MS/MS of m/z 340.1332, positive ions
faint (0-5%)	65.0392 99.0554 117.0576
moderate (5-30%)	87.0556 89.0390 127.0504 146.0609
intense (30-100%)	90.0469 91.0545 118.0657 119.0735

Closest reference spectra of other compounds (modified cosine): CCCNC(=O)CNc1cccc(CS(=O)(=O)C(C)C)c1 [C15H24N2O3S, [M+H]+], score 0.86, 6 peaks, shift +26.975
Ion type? [M+H]+
Candidate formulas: C15H21N3O4S (+1.9 ppm), C18H17F4NO (+3.8 ppm), C17H22ClNO4 (+6.5 ppm), C15H22ClN5S (-7.4 ppm), C11H23ClN5O3P (+9.5 ppm); 59 CHNOPSFCl formulas within 10 ppm
Q: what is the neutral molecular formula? C15H21N3O4S
Formula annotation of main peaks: 119.0735 C8H9N+; 91.0545 C7H7+; 90.0469 C7H6+
Count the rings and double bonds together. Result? 7
Enter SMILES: CC(C)S(=O)(=O)Cc1cccc(NCC(=O)N2CCNC2=O)c1
Instrument: Bruker timsTOF Pro 2
Collision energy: 60 eV
Collision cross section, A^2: 171.6
